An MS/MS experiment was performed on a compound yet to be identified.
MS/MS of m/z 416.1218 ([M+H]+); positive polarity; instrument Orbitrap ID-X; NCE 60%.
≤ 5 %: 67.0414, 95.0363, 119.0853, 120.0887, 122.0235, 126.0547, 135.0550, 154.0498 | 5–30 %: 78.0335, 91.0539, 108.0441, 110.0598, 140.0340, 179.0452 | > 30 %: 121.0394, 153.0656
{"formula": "C21H16F3N3O3", "smiles": "COc1ccncc1C(=O)NC(=O)Nc1ccc(-c2ccccc2)c(C(F)(F)F)c1", "name": "S1P1 Agonist III"}
